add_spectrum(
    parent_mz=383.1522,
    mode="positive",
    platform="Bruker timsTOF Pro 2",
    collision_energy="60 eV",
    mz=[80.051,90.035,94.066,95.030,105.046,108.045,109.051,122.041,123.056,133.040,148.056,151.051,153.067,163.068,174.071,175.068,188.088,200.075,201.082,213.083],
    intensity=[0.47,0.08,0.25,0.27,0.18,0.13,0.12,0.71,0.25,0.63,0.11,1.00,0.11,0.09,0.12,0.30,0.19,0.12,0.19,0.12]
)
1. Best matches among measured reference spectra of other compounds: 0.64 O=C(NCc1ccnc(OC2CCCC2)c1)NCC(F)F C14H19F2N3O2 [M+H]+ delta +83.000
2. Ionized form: [M+H]+
3. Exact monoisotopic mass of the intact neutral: 382.1441
4. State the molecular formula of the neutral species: C20H19FN4O3
5. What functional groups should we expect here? amide; benzene ring; pyridine; pyrazole; aryl fluoride
6. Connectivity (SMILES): c1cccc(F)c1-n1cc(C2OCCC2C(=O)NCc2ccnc(O)c2)cn1
